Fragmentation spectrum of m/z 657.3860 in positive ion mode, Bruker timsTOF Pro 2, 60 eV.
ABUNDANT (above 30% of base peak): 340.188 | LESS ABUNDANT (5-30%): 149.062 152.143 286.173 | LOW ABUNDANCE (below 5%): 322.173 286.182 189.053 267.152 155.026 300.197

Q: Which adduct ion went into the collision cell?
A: [2M+Na]+
Q: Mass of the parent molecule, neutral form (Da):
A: 317.1991
Q: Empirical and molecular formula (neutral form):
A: C19H27NO3
Q: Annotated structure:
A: COCc1ccccc1C(=O)N1CCCC1C1CCCCC1O
